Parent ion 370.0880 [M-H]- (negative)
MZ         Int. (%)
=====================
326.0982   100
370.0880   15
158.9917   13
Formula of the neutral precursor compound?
C15H18FN3O5S
What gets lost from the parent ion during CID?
CO2 (carbon dioxide) to 326.0982
What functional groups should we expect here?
carboxylic acid, methoxy, sulfonamide, benzene ring, pyrazole, aryl fluoride
Give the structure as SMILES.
COCCn1nc(C)c(NS(=O)(=O)c2ccc(C(=O)O)c(F)c2)c1C
Instrument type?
Orbitrap ID-X
Which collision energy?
NCE 15
